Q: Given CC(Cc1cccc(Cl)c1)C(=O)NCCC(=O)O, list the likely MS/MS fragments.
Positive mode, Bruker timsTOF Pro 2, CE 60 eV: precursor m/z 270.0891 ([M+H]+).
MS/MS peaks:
- DOMINANT, above 30% of base peak: 125.0157 [C7H6Cl+]
- INTERMEDIATE, 5-30%: 89.0388 [C7H5+] 99.0001
CCS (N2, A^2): 155.1
